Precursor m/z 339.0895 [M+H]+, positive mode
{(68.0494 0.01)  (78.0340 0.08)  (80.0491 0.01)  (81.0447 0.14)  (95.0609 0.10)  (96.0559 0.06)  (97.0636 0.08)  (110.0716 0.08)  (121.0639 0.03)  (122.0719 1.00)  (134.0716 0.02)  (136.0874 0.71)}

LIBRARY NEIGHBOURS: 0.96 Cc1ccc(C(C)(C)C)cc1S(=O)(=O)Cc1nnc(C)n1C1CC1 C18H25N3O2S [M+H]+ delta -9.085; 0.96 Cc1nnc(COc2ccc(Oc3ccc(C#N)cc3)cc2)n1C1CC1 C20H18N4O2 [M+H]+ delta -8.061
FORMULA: C15H13F3N4S
FRAGMENTS: 136.0874 C7H10N3+; 122.0719 C6H8N3+; 110.0716 C5H8N3+; 97.0636 C4H7N3+; 81.0447 C4H5N2+
RDBE: 10
SMILES: c1(C#N)ccc(SCc2nnc(C)n2C2CC2)cc1C(F)(F)F
INSTRUMENT: Bruker timsTOF Pro 2
COLLISION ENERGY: 60 eV
CCS: 173.5
